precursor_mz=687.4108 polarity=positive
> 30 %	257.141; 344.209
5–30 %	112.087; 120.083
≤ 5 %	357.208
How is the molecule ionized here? [2M+H]+. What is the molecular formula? C18H25N5O2. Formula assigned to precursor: C36H51N10O4+. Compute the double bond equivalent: 9. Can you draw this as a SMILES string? CCn1cc(NC(=O)NCc2ccc(CN3CCOCC3)cc2)cn1. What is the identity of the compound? 3-(1-ethyl-1H-pyrazol-4-yl)-1-({4-[(morpholin-4-yl)methyl]phenyl}methyl)urea. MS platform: Bruker timsTOF Pro 2. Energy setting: stepped 20/40/60 eV. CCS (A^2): 259.2.
